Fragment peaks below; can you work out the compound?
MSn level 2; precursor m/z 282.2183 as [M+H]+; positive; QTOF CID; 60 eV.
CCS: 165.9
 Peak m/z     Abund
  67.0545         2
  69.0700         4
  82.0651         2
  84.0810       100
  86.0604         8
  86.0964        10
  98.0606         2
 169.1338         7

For [M+H]+ the neutral molecule weighs 282.2183 - 1.0073 = 281.2110.
Considering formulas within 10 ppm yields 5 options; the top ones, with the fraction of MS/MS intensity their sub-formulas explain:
C8H27N9S 0.0 ppm, 90%
C15H27N3O2 +2.5 ppm, 100%
C8H24FN9O +8.0 ppm, 95%
Fragments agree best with C15H27N3O2, which has 4 rings plus double bonds and a +2.5 ppm error.
Proposed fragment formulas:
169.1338 C9H17N2O+, loss of C6H11NO
86.0964 C5H12N+, loss of C10H16N2O2; leucine/isoleucine immonium
86.0604 C4H8NO+, loss of C11H20N2O
84.0810 C5H10N+, loss of C10H18N2O2; tetrahydropyridinium (piperidine type)
69.0700 C5H9+, loss of C10H19N3O2
Candidate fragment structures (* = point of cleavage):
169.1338 *N1CCCC(N2CCCC2=O)C1
86.0964 *C(N)C(C)CC
86.0604 *N1CCCC1=O
84.0810 *C(N)C(C)CC
Name: 1-{1-[(2S,3S)-2-amino-3-methylpentanoyl]piperidin-3-yl}pyrrolidin-2-one; Formula: C15H27N3O2; SMILES: CCC(C)C(N)C(=O)N1CCCC(N2CCCC2=O)C1
